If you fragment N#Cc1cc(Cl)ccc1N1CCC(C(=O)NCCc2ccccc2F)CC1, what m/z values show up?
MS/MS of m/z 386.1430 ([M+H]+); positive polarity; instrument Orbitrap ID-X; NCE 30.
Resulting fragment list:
m/e | RelativeIntensity [%] | annotation
123.0601 | 5 | C8H8F+
140.0259 | 2 | C7H7ClN+
140.0867 | 6 | C8H11FN+
219.0683 | 20 | C12H12ClN2+
229.0526 | 2 | C13H10ClN2+
247.0631 | 100 | C13H12ClN2O+
